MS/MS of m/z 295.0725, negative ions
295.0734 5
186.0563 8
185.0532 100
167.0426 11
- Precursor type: [M-H]-
- Elemental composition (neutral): C14H14F2N2OS
- Assign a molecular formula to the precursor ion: C14H13F2N2OS-
- Can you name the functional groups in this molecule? amide; aniline nitrogen; benzene ring; thiophene; aryl fluoride
- Which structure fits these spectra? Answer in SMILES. O=C(CNc1cc(F)cc(F)c1)NCCc1cccs1
- Instrument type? Bruker timsTOF Pro 2
- Collision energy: 20 eV
- Collision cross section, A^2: 169.8
